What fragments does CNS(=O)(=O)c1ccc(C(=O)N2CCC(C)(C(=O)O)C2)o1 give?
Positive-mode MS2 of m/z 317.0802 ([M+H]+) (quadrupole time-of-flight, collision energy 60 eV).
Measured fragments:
• 68.050	1.000 C4H6N+
• 77.038	0.336 C6H5+
• 78.001	0.579 CH4NOS+
• 91.054	0.901
• 95.013	0.290 C5H3O2+
• 96.045	0.301 C5H6NO+
• 107.049	0.352
• 111.008	0.329 C5H3O3+
Collision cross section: 172.4
